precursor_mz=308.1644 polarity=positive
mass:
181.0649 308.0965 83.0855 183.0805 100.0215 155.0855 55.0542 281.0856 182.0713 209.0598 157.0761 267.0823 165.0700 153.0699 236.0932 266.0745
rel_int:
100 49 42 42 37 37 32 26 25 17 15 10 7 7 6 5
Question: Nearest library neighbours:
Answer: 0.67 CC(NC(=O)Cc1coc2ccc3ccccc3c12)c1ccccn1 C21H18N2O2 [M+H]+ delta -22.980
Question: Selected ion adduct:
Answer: [M+H]+
Question: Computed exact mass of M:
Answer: 307.1572
Question: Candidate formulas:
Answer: C20H21NO2 (-0.3 ppm), C11H23FN5O2P (-0.7 ppm), C12H25N3O4S (+1.8 ppm); 14 CHNOPSFCl formulas within 5 ppm
Question: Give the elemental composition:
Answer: C20H21NO2
Question: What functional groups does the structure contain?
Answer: amide, benzene ring, furan
Question: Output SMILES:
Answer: O=C(Cc1coc2ccc3ccccc3c12)NC1CCCCC1
Question: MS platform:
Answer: Orbitrap ID-X
Question: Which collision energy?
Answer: 45% (normalized)
